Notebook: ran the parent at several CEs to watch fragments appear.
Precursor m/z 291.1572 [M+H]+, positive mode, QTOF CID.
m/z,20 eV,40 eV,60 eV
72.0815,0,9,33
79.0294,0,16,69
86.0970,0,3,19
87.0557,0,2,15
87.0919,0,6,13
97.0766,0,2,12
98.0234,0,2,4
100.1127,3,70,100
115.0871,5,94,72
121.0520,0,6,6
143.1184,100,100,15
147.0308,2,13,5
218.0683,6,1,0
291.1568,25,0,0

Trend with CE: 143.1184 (C7H15N2O+) dominant early, 100.1127 (C6H14N+) dominant late.
Fragments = 147.0308 C6H3N4O+; 143.1184 C7H15N2O+; 115.0871 C5H11N2O+; 100.1127 C6H14N+; 97.0766 C5H9N2+; 87.0919 C4H11N2+; 86.0970 C5H12N+; 79.0294 C4H3N2+
Formula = C13H18N6O2
Smiles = CCN(CC)CCNC(=O)c1nc(-c2cnccn2)no1
